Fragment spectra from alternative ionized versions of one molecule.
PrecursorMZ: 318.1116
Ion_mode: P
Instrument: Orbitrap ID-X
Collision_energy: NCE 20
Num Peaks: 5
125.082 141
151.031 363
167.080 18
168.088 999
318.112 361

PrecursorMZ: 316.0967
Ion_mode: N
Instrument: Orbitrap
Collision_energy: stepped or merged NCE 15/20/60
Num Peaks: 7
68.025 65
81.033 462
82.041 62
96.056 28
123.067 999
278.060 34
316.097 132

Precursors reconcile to 317.1043 from 318.1116 as [M+H]+, 317.1040 from 316.0967 as [M-H]-.
1. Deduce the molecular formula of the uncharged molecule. C15H16ClN5O
2. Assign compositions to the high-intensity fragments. from the [M-H]- precursor, 123.067 C5H7N4-; 82.041 C3H4N3-; 81.033 C3H3N3-; 68.025 C2H2N3-
3. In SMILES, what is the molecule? O=C(NC1CCc2c(Cl)cccc21)N1CCn2cnnc2C1
